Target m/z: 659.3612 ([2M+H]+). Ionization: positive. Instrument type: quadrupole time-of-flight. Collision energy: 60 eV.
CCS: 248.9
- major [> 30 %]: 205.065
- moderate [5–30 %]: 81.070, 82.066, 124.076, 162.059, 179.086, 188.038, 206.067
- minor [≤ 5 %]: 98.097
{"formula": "C15H27N3O3S", "groups": "sulfonamide, urea, piperidine", "smiles": "NS(=O)(=O)CC1CCN(C(=O)NCC2(C3CC3)CCC2)CC1"}
